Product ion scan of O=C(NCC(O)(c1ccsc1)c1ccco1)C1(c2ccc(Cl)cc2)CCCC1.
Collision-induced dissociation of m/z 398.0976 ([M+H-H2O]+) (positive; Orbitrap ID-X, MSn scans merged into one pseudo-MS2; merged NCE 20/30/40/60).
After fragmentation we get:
mz           abundance    label
63.0228      15.8         C5H3+
65.0385      3.4          C5H5+
67.0540      4.1          C5H7+
72.9838      10.1
74.9995      2.4
89.0385      34.9         C7H5+
90.0463      14.6         C7H6+
98.9995      18.3
110.0058     2.8          C5H4NS+
125.0151     100.0        C7H6Cl+
147.0262     4.9          C9H7S+
179.0621     49.3         C11H12Cl+
192.0476     11.1         C10H10NOS+
398.0979     5.1          C22H21ClNO2S+
